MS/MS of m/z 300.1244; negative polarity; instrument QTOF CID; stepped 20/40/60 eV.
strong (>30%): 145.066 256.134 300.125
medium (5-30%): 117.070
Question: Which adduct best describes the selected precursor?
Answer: [M-H]-
Question: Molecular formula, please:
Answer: C17H19NO4
Question: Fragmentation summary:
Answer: 256.134 C16H18NO2-, 145.066 C10H9O-, 117.070 C9H9-
Question: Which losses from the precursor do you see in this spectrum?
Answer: CO2 (carbon dioxide) to 256.134
Question: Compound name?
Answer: 1-(3,7-dimethyl-1-benzofuran-2-carbonyl)-3-methylpyrrolidine-3-carboxylic acid
Question: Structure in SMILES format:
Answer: Cc1c(C(=O)N2CCC(C)(C(=O)O)C2)oc2c(C)cccc12
